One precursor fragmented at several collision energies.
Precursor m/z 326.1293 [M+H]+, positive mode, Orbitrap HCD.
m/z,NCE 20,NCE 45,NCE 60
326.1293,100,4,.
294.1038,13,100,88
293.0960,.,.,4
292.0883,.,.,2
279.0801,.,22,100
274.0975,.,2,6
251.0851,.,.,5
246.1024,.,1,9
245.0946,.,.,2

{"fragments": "294.1038 C17H13FN3O+", "formula": "C18H16FN3O2", "smiles": "COC(=O)c1cnc2nc(C)ccc2c1Nc1cc(F)ccc1C", "name": "methyl 4-[(5-fluoro-2-methylphenyl)amino]-7-methyl-1,8-naphthyridine-3-carboxylate"}
